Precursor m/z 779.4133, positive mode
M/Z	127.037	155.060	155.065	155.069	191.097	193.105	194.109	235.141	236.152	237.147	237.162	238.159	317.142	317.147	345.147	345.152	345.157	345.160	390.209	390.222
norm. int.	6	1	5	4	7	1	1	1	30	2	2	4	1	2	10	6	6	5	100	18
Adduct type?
[2M+H]+
Deduce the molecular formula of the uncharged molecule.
C20H25F2N5O
Product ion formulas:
155.065 C9H9F2+
Proper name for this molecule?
6-{4-[1-(2,4-difluorophenyl)propyl]piperazin-1-yl}-N,N-dimethylpyridazine-3-carboxamide
In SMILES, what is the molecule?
C(C)C(c1ccc(F)cc1F)N1CCN(c2ccc(C(=O)N(C)C)nn2)CC1
MS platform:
Bruker timsTOF Pro 2
CE:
20/40/60 eV combined
Collision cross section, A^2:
271.6
